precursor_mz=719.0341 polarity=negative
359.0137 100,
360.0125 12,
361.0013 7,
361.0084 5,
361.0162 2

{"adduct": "[2M-H]-", "formula": "C13H14Cl2N4O2S", "instrument": "Bruker timsTOF Pro 2", "collision_energy": "20 eV", "ccs": "233.4"}
